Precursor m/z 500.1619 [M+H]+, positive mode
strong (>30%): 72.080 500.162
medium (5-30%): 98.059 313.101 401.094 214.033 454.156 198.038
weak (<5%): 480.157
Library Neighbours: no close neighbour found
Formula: C23H25F4N3O3S
Fragments: 313.101 C14H18FN2O3S+, 98.059 C5H8NO+, 72.080 C4H10N+
Name: PFI-2
Smiles: O=C(C(Cc1cccc(C(F)(F)F)c1)NS(=O)(=O)c1cc(F)c2c(c1)CCNC2)N1CCCC1
Instrument: Orbitrap ID-X
Collision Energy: NCE 20%
